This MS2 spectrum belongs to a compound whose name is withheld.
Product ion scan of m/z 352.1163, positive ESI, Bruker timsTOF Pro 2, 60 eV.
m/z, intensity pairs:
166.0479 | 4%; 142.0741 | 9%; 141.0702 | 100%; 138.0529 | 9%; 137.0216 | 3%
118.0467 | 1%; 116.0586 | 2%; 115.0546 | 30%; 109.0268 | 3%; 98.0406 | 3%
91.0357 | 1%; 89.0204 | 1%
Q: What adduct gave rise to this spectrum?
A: [M+H]+
Q: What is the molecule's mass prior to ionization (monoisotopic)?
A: 351.1082
Q: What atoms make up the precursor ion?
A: C18H17F3NO3+
Q: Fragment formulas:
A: 166.0479 C6H7F3NO+, 141.0702 C11H9+, 138.0529 C5H7F3N+
Q: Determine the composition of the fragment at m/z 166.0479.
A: C6H7F3NO+
Q: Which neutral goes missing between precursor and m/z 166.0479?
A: C12H10O2
Q: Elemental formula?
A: C18H16F3NO3
Q: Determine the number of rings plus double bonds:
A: 10
Q: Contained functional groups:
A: carboxylic acid, amide, benzene ring, pyrrolidine, trifluoromethyl
Q: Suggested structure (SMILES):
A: O=C(O)C1CN(C(=O)Cc2cccc3ccccc23)CC1C(F)(F)F
